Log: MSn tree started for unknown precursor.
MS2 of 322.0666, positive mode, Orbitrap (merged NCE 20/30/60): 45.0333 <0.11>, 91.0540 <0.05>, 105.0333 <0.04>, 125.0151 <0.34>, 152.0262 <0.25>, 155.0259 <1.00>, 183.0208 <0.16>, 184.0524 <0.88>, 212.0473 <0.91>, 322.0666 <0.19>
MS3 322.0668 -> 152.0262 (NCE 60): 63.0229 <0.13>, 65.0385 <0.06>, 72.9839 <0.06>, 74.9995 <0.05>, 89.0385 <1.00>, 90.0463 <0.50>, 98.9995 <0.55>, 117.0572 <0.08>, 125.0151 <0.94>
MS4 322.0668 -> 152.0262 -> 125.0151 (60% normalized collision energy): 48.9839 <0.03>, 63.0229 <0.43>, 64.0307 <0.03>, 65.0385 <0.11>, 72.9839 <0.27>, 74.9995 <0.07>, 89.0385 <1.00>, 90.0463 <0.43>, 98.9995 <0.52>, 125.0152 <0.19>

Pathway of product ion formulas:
C16H17ClNO2S+ -(C8H10O2S)-> C8H7ClN+ -(CHN)-> C7H6Cl+
adduct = [M+H]+
formula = C16H16ClNO2S
class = Organic acids and derivatives > Carboxylic acids and derivatives > Amino acids, peptides, and analogues
smiles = COC(=O)C(c1ccccc1Cl)N1CCc2ccsc2C1
